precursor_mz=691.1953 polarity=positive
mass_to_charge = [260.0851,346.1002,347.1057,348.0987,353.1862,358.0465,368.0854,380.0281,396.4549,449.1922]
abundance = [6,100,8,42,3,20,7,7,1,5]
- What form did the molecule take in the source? [2M+H]+
- What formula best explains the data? C16H18ClF2NO3
- Key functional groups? ester, amide, benzene ring, piperidine, aryl fluoride, aryl chloride
- SMILES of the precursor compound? CCOC(=O)CC1CCN(C(=O)c2cc(F)c(Cl)cc2F)CC1
- Instrument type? Bruker timsTOF Pro 2
- Energy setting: stepped 20/40/60 eV
- Collision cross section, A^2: 252.9
